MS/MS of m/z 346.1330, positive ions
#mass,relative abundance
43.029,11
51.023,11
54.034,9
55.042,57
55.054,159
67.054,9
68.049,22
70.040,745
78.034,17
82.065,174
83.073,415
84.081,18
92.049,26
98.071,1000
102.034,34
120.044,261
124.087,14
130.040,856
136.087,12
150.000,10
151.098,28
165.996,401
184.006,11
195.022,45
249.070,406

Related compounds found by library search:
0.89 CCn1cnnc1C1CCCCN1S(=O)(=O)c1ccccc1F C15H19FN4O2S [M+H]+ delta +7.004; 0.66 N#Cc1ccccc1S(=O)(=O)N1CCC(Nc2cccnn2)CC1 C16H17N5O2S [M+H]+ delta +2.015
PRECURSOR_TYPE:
[M+H]+
exact_mass_neutral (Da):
345.1259
Candidate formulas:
C16H19N5O2S (-0.6 ppm), C10H22Cl2FN7O (+3.0 ppm), C14H26Cl2FNO3 (-4.8 ppm); 31 CHNOPSFCl formulas within 5 ppm
What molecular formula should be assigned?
C16H19N5O2S
Output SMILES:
CCn1cnnc1C1CCCCN1S(=O)(=O)c1cccc(C#N)c1
Instrument:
Orbitrap ID-X
Energy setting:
NCE 60%
